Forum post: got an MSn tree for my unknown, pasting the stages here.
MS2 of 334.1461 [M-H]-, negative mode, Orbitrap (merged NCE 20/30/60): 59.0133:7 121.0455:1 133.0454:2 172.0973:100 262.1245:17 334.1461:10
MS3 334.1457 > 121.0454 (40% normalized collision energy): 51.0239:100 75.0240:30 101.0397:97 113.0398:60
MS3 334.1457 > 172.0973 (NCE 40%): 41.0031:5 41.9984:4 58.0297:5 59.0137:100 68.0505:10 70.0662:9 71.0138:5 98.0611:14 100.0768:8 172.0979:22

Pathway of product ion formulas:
C18H21FNO4- -(C10H15NO4)-> C8H6F-
C18H21FNO4- -(C10H7FO)-> C8H14NO3-
Elemental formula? C18H22FNO4
Q: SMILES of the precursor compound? O=C(O)CCN(CC1CCCO1)C(=O)C1CCc2cc(F)ccc21
